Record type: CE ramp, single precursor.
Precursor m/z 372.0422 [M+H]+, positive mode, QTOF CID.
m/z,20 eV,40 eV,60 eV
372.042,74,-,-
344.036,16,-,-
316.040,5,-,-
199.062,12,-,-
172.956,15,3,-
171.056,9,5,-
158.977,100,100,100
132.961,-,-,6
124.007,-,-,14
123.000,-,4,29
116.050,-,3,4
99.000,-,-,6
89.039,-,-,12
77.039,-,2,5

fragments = 158.977 C7H5Cl2+; 124.007 C7H5Cl+; 123.000 C7H4Cl+; 89.039 C7H5+
formula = C17H11Cl2N5O
smiles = Clc1ccc(Cl)cc1Cn1nnc2c(cnn2-c2ccccc2)c1=O
name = 3-[(2,5-dichlorophenyl)methyl]-7-phenyl-3H,4H,7H-pyrazolo[3,4-d][1,2,3]triazin-4-one
